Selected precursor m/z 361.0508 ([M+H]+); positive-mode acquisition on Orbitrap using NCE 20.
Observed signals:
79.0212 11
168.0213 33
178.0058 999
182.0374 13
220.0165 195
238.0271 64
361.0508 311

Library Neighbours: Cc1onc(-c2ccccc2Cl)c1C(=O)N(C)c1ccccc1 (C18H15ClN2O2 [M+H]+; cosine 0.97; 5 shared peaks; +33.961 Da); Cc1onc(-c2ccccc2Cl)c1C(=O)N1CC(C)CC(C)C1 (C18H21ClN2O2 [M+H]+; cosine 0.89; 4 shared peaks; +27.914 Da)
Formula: C18H14Cl2N2O2
Class: Benzenoids > Benzene and substituted derivatives > Anilides
Groups: amide; benzene ring; aryl chloride
Smiles: Cc1onc(-c2ccccc2Cl)c1C(=O)N(C)c1ccc(Cl)cc1
Name: TGR5 Receptor Agonist
